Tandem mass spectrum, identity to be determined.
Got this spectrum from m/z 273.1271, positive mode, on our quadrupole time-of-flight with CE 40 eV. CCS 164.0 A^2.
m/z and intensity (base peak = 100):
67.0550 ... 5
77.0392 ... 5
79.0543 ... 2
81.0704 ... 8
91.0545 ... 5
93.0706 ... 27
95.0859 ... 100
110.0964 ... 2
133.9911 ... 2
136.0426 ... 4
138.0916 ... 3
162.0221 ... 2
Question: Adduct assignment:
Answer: [M+H]+
Question: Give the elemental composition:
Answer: C12H20N2O3S
Question: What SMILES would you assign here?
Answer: C1CCCC12CN(C(=O)N1CCS(=O)(=O)CC1)C2
